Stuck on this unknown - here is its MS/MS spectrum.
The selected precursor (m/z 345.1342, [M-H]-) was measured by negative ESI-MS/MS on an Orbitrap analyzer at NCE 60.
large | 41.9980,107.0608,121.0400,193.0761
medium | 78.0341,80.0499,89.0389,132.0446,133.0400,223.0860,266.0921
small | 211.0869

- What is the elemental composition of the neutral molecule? C20H18N4O2
- Suggested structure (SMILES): Cc1ccnc(NC(=O)c2cccc(NC(=O)c3cccnc3)c2C)c1
